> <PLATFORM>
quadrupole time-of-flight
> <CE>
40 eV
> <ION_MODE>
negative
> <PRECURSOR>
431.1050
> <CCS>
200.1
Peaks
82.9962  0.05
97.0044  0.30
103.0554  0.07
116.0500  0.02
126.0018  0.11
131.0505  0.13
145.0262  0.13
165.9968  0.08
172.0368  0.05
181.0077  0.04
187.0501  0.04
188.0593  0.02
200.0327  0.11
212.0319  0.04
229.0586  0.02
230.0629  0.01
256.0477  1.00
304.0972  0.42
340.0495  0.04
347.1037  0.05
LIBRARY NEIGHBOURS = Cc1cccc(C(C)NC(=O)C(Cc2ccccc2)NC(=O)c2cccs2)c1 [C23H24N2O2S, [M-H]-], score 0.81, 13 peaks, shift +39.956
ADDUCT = [M-H]-
CANDIDATE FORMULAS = C22H19F3N2O2S (+0.8 ppm), C17H15ClF2N10 (-3.5 ppm), C24H18ClFN4O (-7.0 ppm), C12H25Cl2F3N4O5 (-7.3 ppm); 283 CHNOPSFCl formulas within 10 ppm
FORMULA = C22H19F3N2O2S
SMILES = O=C(NC(Cc1ccccc1)C(=O)NCc1cccc(C(F)(F)F)c1)c1cccs1
